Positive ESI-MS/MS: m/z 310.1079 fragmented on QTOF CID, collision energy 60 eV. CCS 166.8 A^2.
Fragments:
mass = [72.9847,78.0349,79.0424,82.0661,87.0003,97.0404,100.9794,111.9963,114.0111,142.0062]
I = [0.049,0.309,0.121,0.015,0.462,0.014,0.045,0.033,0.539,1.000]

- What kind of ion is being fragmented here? [M+H]+
- Monoisotopic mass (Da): 309.0993
- Neutral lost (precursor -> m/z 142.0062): C7H12N4O
- Based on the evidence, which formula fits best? C13H16ClN5O2
- Structural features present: amide; alcohol; pyrrolidine; aryl chloride
- What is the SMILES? Cn1cc(Cl)cc1C(=O)N1CCC(O)(Cn2ccnn2)C1
